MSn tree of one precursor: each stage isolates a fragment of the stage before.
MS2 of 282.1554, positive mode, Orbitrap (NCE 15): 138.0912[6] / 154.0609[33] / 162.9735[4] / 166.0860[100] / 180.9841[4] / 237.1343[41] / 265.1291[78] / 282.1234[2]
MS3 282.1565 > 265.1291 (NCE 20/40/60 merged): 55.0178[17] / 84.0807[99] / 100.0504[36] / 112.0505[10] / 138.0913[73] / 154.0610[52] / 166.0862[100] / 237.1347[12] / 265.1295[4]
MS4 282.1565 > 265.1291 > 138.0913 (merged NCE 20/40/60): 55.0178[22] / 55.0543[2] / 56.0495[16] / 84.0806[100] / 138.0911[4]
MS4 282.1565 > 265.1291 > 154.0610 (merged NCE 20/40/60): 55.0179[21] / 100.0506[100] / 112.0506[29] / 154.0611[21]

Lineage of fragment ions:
C12H20N5O3+ -(H3N)-> C12H17N4O3+ -(C4H5N3O2)-> C8H12NO+
C12H20N5O3+ -(H3N)-> C12H17N4O3+ -(C6H9NO)-> C6H8N3O2+
{"adduct": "[M+H]+", "formula": "C12H19N5O3", "smiles": "Cn1cnn(CCC(=O)N2CCCCC2C(N)=O)c1=O"}
